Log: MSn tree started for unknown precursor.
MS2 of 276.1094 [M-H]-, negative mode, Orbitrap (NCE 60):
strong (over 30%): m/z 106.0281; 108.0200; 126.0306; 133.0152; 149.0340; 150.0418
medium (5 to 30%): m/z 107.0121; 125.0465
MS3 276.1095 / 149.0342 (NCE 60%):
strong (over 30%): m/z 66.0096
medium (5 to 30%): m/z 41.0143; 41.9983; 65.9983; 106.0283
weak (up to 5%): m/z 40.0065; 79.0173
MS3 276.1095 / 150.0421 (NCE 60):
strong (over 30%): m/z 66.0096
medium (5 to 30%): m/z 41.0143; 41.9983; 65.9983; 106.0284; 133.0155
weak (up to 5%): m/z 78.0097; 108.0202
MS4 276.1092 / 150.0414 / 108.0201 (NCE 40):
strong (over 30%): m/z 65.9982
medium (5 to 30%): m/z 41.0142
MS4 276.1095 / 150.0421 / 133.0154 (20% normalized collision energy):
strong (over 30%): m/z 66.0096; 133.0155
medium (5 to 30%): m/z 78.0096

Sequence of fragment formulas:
C12H14N5O3-, minus C7H11O2 gives C5H3N5O-
C12H14N5O3-, minus C7H10O2 gives C5H4N5O-, minus CH2N2 gives C4H2N3O-
C12H14N5O3-, minus C7H10O2 gives C5H4N5O-, minus H3N gives C5HN4O-
formula	C12H15N5O3
smiles	C=C1C(CO)C(O)CC1n1cnc2c(=O)nc(N)[nH]c21
name	Entecavir
